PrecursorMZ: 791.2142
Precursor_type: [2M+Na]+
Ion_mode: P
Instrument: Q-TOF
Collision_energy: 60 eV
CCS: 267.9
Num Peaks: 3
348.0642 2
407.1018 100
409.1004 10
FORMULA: C18H19F3N2O2S
